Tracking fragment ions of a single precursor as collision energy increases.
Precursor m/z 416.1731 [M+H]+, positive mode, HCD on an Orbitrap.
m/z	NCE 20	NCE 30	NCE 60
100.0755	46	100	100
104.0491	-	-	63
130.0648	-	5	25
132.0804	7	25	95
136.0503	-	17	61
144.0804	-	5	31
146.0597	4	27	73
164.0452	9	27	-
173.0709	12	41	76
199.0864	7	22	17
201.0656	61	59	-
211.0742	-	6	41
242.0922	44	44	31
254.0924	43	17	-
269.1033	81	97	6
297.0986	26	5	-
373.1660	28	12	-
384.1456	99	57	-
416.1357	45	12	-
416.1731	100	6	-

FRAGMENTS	384.1456 C22H18N5O2+, 297.0986 C15H13N4O3+, 269.1033 C14H13N4O2+, 254.0924 C14H12N3O2+, 164.0452 C7H6N3O2+, 146.0597 C9H8NO+, 144.0804 C10H10N+, 132.0804 C9H10N+
FORMULA	C23H21N5O3
SMILES	COCc1cc2nn(CC(=O)N3CCc4ccccc43)c(=O)n2c(-c2ccccc2)n1
